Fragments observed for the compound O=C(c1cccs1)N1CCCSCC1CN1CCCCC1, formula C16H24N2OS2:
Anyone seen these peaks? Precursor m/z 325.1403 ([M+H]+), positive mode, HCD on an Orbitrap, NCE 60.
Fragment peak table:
m/z  Relative intensity  ion
61.011  29  C2H5S+
87.026  28  C4H7S+
97.011  23  C5H5S+
110.006  24  C5H4NS+
110.990  892  C5H3OS+
152.016  88  C7H6NOS+
166.032  32  C8H8NOS+
198.004  64  C8H8NOS2+
212.020  24  C9H10NOS2+
240.051  999  C11H14NOS2+
